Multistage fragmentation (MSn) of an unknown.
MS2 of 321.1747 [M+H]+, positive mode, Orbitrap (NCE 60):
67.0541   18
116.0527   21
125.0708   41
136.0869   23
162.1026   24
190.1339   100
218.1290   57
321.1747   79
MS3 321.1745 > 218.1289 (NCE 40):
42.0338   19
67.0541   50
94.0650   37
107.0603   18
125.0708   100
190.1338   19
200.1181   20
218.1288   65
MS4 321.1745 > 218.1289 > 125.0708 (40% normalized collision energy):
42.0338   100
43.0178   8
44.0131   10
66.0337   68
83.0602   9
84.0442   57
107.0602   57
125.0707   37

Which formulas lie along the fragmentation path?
C16H25N4OS+ -(C4H9NS)-> C12H16N3O+ -(C6H7N)-> C6H9N2O+
Give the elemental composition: C16H24N4OS
Output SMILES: Cc1cc(N2CCCC(C(=O)N3CCSCC3)C2)nc(C)n1
